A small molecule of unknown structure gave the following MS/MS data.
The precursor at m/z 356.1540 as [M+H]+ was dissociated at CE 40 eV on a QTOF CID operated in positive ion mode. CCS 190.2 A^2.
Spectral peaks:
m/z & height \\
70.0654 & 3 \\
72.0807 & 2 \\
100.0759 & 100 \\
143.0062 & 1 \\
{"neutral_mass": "355.1463", "precursor_ion": "C17H24ClFN3O2+", "formula": "C17H23ClFN3O2", "rdbe": "7", "groups": "amide; tertiary amine; benzene ring; piperazine; morpholine; aryl fluoride; aryl chloride", "smiles": "C1COCCN1CC(=O)N1CCN(Cc2ccc(F)cc2Cl)CC1"}
